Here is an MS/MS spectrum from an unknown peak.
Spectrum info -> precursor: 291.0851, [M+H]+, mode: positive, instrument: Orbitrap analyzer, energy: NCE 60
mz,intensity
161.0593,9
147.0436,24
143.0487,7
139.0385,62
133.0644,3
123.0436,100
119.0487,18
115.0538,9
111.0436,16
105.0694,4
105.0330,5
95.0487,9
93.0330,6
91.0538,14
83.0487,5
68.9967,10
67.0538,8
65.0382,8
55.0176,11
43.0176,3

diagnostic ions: 91.0538 = benzyl/tropylium
formula: C15H14O6
rdbe: 9
smiles: Oc1cc(O)c2c(c1)OC(c1ccc(O)c(O)c1)C(O)C2
name: (+)-catechin
reported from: Camellia sinensis, Vitis vinifera, Malus pumila and others
